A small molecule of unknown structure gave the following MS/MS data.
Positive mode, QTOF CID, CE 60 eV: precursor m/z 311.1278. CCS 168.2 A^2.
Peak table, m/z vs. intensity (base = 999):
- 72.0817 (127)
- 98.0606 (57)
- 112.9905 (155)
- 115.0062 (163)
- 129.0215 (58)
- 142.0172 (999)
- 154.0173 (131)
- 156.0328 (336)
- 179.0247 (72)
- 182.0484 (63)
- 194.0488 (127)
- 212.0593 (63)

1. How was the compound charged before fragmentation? [M+H]+
2. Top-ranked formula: C14H19ClN4O2
3. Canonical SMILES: n1cc(Cl)cnc1N1CCCC(O)(C(=O)N2CCCC2)C1
